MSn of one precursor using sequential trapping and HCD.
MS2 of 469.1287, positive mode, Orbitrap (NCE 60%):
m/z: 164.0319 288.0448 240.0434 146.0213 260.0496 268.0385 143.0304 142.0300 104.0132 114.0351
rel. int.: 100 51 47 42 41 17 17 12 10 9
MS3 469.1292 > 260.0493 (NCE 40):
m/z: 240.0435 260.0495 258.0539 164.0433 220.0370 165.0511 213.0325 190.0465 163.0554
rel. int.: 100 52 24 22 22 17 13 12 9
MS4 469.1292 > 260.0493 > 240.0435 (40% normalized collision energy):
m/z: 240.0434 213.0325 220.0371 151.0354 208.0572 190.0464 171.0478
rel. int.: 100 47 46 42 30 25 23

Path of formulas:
C21H18F5N4O3+ -(C9H11N3O3)-> C12H7F5N+ -(FH)-> C12H6F4N+
- By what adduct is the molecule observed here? [M+H]+
- Neutral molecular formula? C21H17F5N4O3
- Which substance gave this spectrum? Lp-PLA2-IN-1
- Proposed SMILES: CN1CCCn2c1cc(OCc1cc(F)c(Oc3ccc(C(F)(F)F)nc3)c(F)c1)nc2=O
